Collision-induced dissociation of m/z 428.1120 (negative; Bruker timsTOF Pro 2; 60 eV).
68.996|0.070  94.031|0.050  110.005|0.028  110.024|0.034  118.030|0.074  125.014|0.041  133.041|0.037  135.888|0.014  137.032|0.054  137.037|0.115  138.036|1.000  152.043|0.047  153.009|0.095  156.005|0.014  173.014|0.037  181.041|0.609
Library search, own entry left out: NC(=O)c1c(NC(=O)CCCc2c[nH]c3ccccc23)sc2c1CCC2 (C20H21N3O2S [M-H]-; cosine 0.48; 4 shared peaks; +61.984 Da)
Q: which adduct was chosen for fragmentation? [M-H]-
Possible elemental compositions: C29H19NOS (+1.3 ppm), C18H19ClF3N5O2 (+3.1 ppm), C13H25ClF4N3O4P (-3.4 ppm), C20H22F3NO4S (-6.7 ppm), C16H18ClF6N5 (+8.8 ppm); 223 CHNOPSFCl formulas within 10 ppm
Composition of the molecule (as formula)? C18H19ClF3N5O2
Report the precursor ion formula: C18H18ClF3N5O2-
Assign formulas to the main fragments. 181.041 C8H6FN2O2-, 138.036 C7H5FNO-, 137.032 C4H4F3N2-, 133.041 C7H5N2O-, 110.024 C5H4NO2-, 68.996 CF3-
Functional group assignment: amide; lactam; pyridine; pyrazole; trifluoromethyl; aryl chloride
Q: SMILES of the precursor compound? Cc1cc(C)n(-c2ccc(Cl)c(C(=O)NC3CCCN(CC(F)(F)F)C3=O)n2)n1
